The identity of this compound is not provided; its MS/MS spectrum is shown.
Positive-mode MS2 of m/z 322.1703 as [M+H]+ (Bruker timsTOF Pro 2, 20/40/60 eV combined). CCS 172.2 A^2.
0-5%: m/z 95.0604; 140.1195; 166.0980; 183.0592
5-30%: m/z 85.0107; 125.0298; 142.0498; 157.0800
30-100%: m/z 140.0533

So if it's [M+H]+, the molecule itself is 322.1703 - 1.0073 = 321.1630 Da.
26 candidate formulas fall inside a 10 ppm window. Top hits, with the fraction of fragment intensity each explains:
C12H24FN5O2S -1.4 ppm, 94%
C15H23N5OS +2.2 ppm, 94%
C13H28N3O2PS -3.0 ppm, 94%
Rather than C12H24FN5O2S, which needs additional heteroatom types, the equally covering C15H23N5OS is selected (+2.2 ppm, RDBE 7).
Fragment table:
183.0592 C8H11N2OS+, loss of C7H13N3
157.0800 C7H13N2S+, loss of C8H11N3O
140.0533 C7H10NS+, loss of C8H14N4O
125.0298 C6H7NS+, loss of C9H17N4O
95.0604 C5H7N2+, loss of C10H17N3OS
The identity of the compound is CC(NC(=O)NCCCc1cnn(C)c1)c1csc(CC)n1, formula C15H23N5OS.
